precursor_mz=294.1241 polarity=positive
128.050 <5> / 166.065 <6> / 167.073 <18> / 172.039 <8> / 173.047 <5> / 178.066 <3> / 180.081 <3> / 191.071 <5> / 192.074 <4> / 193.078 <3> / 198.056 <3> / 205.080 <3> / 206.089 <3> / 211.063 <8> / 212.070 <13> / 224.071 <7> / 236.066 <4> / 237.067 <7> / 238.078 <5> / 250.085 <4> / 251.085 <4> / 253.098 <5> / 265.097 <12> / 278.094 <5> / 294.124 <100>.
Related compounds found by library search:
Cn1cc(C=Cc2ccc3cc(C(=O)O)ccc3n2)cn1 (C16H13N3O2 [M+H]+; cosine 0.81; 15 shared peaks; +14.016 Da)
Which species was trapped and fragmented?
[M+H]+
exact_mass_neutral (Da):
293.1164
Molecular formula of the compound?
C17H15N3O2
Anyone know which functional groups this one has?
carboxylic acid; benzene ring; pyridine; pyrazole
Any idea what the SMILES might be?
Cc1nn(C)cc1C=Cc1ccc2cc(C(=O)O)ccc2n1
Instrument:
Bruker timsTOF Pro 2
CE:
stepped 20/40/60 eV
Collision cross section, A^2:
167.6
